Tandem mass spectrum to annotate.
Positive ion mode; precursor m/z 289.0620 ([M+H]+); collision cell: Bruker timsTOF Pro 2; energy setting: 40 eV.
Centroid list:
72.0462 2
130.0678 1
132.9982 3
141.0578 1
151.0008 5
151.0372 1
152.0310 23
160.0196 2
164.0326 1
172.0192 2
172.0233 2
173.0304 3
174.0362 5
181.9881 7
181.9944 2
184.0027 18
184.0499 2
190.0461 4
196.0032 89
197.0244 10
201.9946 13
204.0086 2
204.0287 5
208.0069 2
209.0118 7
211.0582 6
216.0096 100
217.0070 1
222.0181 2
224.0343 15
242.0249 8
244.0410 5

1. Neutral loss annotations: CH3NO (formamide (or NH3 + CO)) to 244.0410
2. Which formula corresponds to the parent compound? C12H11F3N2OS
3. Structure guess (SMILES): CCC(Sc1ccc(C#N)c(C(F)(F)F)c1)C(N)=O
4. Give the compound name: 2-{[4-cyano-3-(trifluoromethyl)phenyl]sulfanyl}butanamide
